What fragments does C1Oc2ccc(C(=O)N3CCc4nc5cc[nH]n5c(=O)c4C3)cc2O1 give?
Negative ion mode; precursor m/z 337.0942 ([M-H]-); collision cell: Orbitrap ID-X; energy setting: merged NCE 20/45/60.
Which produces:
Big peaks, over 30%: [337.0946 [C17H13N4O4-], 164.0349 [C8H6NO3-], 160.0514 [C8H6N3O-]]
Mid-size peaks, 5 to 30%: [132.0455 [C8H6NO-], 41.9983 [CNO-]]
Small peaks, up to 5%: [132.0569 [C7H6N3-], 131.0378 [C8H5NO-]]
